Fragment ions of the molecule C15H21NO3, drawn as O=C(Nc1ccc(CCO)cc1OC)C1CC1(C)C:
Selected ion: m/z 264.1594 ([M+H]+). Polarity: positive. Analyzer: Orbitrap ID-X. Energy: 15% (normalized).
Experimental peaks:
```
97.0648|100 (C6H9O+)
150.0914|23 (C9H12NO+)
168.1021|6 (C9H14NO2+)
264.1597|15 (C15H22NO3+)
```
